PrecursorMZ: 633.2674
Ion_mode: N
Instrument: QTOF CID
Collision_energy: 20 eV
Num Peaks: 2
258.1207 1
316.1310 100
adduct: [2M-H]-
formula: C16H19N3O4
